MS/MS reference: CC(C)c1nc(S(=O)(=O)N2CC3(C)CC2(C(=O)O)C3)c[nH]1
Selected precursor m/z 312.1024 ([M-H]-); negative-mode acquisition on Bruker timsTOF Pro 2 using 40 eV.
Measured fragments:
65.014 7
77.966 22
94.054 4
108.069 100
109.041 15
109.077 62
122.061 6
124.065 80
125.072 7
172.031 30
188.050 32
268.113 3
